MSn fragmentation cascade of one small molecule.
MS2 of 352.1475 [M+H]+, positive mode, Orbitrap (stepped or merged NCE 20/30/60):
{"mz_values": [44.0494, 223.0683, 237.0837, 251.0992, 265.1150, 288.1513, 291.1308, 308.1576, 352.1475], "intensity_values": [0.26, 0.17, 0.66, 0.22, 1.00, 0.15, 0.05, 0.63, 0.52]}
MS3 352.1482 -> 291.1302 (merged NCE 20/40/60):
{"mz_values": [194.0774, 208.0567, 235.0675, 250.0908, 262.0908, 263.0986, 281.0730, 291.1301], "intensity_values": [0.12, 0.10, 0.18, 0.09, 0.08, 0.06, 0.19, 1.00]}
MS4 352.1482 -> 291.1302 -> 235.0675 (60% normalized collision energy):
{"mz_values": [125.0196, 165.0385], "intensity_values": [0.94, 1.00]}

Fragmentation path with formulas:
C17H20F2N3O3+ -(CH3NO2)-> C16H17F2N2O+ -(C4H8)-> C12H9F2N2O+
FORMULA: C17H19F2N3O3
CLASS: Quinoline carboxylic acids
SMILES: CCn1cc(C(=O)O)c(=O)c2cc(F)c(N3CCNC(C)C3)c(F)c21
NAME: lomefloxacin
